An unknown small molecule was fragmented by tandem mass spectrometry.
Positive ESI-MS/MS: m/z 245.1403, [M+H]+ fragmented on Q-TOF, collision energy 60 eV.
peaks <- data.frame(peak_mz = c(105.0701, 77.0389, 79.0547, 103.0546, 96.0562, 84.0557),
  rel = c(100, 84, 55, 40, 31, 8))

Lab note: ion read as [M+H]+, so M = 245.1403 - 1.0073 = 244.1330 Da.
Filtering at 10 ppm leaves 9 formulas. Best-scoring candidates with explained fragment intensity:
C10H17FN4O2 -2.2 ppm, 87%
C13H16N4O +2.5 ppm, 100%
C11H21N2O2P -4.3 ppm, 87%
Selected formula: C13H16N4O (error +2.5 ppm, RDBE 8).
Identify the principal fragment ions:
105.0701 C8H9+, loss of C5H8N4O
103.0546 C8H7+, loss of C5H10N4O
96.0562 C4H6N3+, loss of C9H11NO
84.0557 C3H6N3+, loss of C10H11NO
79.0547 C6H7+, loss of C7H10N4O
77.0389 C6H5+, loss of C7H12N4O; phenyl
Substructures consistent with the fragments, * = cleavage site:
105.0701 *Cc1cccc(C)c1
103.0546 *Cc1cccc(C)c1
96.0562 *Cc1n[nH]c(C)n1
84.0557 *c1n[nH]c(C)n1
These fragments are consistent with N-[(5-methyl-1H-1,2,4-triazol-3-yl)methyl]-2-(3-methylphenyl)acetamide, C13H16N4O (Cc1cccc(CC(=O)NCc2n[nH]c(C)n2)c1).
